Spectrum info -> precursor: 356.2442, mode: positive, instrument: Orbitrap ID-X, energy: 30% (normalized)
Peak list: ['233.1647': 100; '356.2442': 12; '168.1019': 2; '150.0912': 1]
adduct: [M+H]+
neutral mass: 355.2372
candidate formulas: C16H34FNO6 (-0.3 ppm), C20H29N5O (-0.8 ppm), C12H31ClFN9 (-1.6 ppm), C19H33NO5 (+3.0 ppm), C17H30FN5O2 (-4.0 ppm); 9 CHNOPSFCl formulas within 5 ppm
formula: C20H29N5O
smiles: COc1c(C)cnc(CN2CCCC(N(C)c3ncc(C)cn3)C2)c1C
